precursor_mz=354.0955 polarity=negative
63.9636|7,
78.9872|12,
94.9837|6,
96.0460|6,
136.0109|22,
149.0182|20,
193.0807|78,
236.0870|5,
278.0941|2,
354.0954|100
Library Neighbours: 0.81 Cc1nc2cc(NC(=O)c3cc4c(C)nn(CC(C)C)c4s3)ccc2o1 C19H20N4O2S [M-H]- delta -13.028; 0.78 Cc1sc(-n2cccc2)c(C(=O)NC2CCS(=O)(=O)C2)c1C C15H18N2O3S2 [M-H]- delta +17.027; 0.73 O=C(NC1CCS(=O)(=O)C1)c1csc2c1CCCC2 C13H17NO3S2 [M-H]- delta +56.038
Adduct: [M-H]-
Formula: C15H21N3O3S2
Precursor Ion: C15H20N3O3S2-
Fragments: 193.0807 C10H13N2S-, 149.0182 C7H5N2S-, 136.0109 C6H4N2S-
Groups: amide; sulfone; thiophene; pyrazole
Smiles: c1c(C(=O)NC2CCS(=O)(=O)C2)sc2c1c(C)nn2CC(C)C
Instrument: Bruker timsTOF Pro 2
Collision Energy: stepped 20/40/60 eV
Ccs: 192.3
